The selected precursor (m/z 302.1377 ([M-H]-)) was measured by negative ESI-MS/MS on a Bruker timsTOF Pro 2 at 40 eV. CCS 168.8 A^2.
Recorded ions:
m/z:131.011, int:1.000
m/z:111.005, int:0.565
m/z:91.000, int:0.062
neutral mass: 303.1446
candidate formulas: C8H20F3N7S (-1.1 ppm), C15H20F3NO2 (+1.2 ppm), C10H23F2N3O3S (+7.1 ppm); 26 CHNOPSFCl formulas within 10 ppm
formula: C15H20F3NO2
fragments: 131.011 C6H2F3-, 111.005 C6HF2-
smiles: CC(C)CC(CCO)CNC(=O)c1cc(F)c(F)c(F)c1
name: 3,4,5-trifluoro-N-[4-hydroxy-2-(2-methylpropyl)butyl]benzamide
